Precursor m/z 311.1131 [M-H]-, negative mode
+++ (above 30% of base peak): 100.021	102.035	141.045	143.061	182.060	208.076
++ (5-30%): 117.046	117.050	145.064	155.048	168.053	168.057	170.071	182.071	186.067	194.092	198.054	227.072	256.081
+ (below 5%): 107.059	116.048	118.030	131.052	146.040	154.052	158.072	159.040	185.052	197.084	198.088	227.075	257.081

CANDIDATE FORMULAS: C14H15F3N4O (+1.9 ppm), C11H22ClFN4OS (+5.4 ppm), C8H17F5N4O3 (-5.5 ppm); 43 CHNOPSFCl formulas within 10 ppm
FORMULA: C14H15F3N4O
PRECURSOR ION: C14H14F3N4O-
GROUPS: amide, aniline nitrogen, benzene ring, pyrazole, trifluoromethyl
SMILES: Cn1cc(Nc2cccc(NC(=O)CCC(F)(F)F)c2)cn1
INSTRUMENT: Bruker timsTOF Pro 2
COLLISION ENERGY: 60 eV
CCS: 172.5
